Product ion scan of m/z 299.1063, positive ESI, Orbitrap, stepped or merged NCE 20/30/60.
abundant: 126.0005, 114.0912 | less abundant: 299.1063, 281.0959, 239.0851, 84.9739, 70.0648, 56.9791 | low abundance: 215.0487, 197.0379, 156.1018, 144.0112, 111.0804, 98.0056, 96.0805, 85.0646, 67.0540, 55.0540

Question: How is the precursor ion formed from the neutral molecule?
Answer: [M+H]+
Question: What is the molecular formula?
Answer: C13H18N2O4S
Question: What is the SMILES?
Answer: Cc1nscc1C(=O)N(CCC(=O)O)CC1CCCO1
